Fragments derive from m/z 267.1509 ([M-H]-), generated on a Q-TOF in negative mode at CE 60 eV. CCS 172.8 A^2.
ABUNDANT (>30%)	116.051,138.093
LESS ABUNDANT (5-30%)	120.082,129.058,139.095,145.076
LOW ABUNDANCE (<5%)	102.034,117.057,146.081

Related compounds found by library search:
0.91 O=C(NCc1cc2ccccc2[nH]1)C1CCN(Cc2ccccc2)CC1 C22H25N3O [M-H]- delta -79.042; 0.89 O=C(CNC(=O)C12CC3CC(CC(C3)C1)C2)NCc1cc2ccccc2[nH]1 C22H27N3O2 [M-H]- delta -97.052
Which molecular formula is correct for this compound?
C17H20N2O
Deduce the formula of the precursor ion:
C17H19N2O-
Structure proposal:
O=C(NCc1cc2ccccc2[nH]1)C1CC2CCC1C2
